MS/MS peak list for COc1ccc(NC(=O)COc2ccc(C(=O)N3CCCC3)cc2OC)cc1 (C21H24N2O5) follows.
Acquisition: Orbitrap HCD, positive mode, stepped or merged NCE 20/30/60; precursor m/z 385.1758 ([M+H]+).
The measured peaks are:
strong (>30%): 55.0540 98.0598 121.0646 136.0755 151.0389 222.1126 385.1759
medium (5-30%): 109.0646 135.0440 137.0596 160.0393 165.0545 165.0783 202.0863 234.1127 314.1028
